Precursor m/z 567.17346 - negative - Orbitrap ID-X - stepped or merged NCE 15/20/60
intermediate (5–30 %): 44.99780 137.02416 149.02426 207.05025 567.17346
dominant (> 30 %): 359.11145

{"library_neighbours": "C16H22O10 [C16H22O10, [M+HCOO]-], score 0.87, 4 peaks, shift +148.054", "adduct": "[M+HCOO]-", "neutral_mass": "522.1737", "formula": "C25H30O12", "fragments": "359.11145 C19H19O7-; 149.02426 C8H5O3-; 44.99780 CHO2-", "class": "Phenylpropanoids and polyketides / Tannins", "smiles": "COC(=O)c1c(C)cc(OC(=O)c2c(C)cc(OC)cc2OC)cc1OC1OC(CO)C(O)C(O)C1O"}
